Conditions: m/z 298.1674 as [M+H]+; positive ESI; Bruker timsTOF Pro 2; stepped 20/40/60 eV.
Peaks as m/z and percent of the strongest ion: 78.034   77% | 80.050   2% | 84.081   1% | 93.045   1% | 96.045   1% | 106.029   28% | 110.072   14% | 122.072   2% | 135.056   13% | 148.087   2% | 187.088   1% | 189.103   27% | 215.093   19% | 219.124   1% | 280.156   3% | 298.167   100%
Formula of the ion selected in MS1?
C16H20N5O+
What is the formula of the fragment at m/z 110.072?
C5H8N3+
Q: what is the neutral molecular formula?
C16H19N5O
Key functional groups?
amide; aniline nitrogen; pyridine; piperidine
Tentative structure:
Cc1ccc(NC2CCN(C(=O)c3ccccn3)CC2)nn1
